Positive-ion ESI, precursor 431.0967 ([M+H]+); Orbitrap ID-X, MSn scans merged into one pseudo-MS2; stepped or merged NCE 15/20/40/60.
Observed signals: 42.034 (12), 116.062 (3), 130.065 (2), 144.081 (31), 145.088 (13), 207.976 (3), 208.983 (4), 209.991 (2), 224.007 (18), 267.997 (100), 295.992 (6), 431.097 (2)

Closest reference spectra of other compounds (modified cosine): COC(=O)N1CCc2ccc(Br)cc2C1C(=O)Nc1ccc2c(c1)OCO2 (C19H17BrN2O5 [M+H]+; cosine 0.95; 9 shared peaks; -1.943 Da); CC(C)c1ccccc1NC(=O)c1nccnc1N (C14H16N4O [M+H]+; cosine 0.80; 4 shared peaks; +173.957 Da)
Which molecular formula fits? C21H23BrN2O3
Predicted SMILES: COC(=O)N1CCc2ccc(Br)cc2C1C(=O)Nc1c(C)cc(C)cc1C
